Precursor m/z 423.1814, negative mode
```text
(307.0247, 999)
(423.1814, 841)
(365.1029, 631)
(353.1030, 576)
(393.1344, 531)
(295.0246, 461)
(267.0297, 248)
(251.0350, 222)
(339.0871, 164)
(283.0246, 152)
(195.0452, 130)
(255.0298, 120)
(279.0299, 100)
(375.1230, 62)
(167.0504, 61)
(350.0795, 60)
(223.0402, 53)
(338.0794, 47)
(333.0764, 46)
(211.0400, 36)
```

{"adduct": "[M-H]-", "formula": "C25H28O6", "rdbe": "12", "class": "Benzopyrans", "groups": "phenol; methoxy; benzene ring; prenyl", "smiles": "COc1cc2oc3cc(O)c(CC=C(C)C)c(O)c3c(=O)c2c(CC=C(C)C)c1OC", "name": "Cowaxanthone B", "main_genus": "Garcinia", "instrument": "Orbitrap ID-X, MSn scans merged into one pseudo-MS2", "collision_energy": "NCE 20/40/45/60 merged"}
